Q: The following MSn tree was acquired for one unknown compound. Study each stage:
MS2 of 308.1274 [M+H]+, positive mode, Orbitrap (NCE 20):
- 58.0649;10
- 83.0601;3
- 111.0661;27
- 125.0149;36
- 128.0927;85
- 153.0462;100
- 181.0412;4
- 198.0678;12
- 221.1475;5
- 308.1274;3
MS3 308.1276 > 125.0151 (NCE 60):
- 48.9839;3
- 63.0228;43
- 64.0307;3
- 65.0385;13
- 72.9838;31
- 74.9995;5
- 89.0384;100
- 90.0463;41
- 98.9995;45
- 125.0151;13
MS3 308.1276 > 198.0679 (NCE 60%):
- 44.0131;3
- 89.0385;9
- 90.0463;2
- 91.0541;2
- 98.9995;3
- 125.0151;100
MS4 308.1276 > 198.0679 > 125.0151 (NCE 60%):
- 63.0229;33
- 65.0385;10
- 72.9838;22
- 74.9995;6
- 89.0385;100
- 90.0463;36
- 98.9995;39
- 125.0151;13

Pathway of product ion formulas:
C14H19ClN5O+ -(C7H13N5O)-> C7H6Cl+
C14H19ClN5O+ -(C4H6N4)-> C10H13ClNO+ -(C3H7NO)-> C7H6Cl+
Molecular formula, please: C14H18ClN5O
Q: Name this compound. 3-(2-chlorophenyl)-2-methyl-N-[2-(1H-1,2,3,4-tetrazol-5-yl)propan-2-yl]propanamide
Predicted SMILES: CC(Cc1ccccc1Cl)C(=O)NC(C)(C)c1nn[nH]n1
